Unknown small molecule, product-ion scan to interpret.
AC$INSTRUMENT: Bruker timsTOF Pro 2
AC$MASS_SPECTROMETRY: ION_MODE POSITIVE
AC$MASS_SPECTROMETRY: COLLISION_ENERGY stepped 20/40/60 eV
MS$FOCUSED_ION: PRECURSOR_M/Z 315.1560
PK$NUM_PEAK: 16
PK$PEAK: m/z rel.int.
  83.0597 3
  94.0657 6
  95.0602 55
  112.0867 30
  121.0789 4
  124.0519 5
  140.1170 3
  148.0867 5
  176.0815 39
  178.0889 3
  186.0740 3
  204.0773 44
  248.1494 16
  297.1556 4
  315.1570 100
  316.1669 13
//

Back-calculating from [M+H]+, 315.1560 - 1.0073 yields a neutral mass of 314.1487 Da.
Mass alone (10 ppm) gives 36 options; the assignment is C15H18N6O2, error -1.3 ppm, RDBE 10.
Major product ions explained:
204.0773 C10H10N3O2+, loss of C5H9N3
176.0815 C9H10N3O+, loss of C6H9N3O
148.0867 C8H10N3+, loss of C7H9N3O2
112.0867 C5H10N3+, loss of C10H9N3O2
95.0602 C5H7N2+, loss of C10H12N4O2
Substructure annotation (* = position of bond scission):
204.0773 *C(=O)Cc1c(C)nc2cc(=O)[nH]n2c1C
176.0815 *Cc1c(C)nc2cc(=O)[nH]n2c1C
112.0867 *NCCc1ncc[nH]1
95.0602 *CCc1ncc[nH]1
Result: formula C15H18N6O2, SMILES O=C(Cc1c(C)nc2cc(=O)[nH]n2c1C)NCCc1ncc[nH]1
